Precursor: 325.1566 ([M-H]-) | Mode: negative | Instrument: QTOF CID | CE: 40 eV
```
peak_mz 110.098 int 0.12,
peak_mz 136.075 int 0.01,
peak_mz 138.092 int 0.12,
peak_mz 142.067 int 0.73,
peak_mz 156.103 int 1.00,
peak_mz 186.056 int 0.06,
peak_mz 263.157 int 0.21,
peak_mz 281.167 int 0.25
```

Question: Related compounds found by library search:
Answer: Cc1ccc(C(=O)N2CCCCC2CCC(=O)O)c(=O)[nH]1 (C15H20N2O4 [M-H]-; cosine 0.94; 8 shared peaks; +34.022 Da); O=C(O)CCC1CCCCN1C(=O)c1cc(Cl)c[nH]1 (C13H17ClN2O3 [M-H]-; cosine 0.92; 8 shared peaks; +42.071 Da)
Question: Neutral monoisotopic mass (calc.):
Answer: 326.1630
Question: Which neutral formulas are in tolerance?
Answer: C19H22N2O3 (+2.6 ppm), C11H27ClN6OS (-5.2 ppm), C16H26N2O3S (-7.8 ppm); 40 CHNOPSFCl formulas within 10 ppm
Question: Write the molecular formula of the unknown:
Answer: C19H22N2O3
Question: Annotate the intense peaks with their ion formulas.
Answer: 281.167 C18H21N2O-, 263.157 C18H19N2-, 156.103 C8H14NO2-, 142.067 C10H8N-, 138.092 C8H12NO-
Question: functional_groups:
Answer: carboxylic acid, amide, benzene ring, piperidine
Question: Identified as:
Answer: 3-[1-(5-phenyl-1H-pyrrole-2-carbonyl)piperidin-2-yl]propanoic acid
Question: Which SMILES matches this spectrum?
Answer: O=C(O)CCC1CCCCN1C(=O)c1ccc(-c2ccccc2)[nH]1
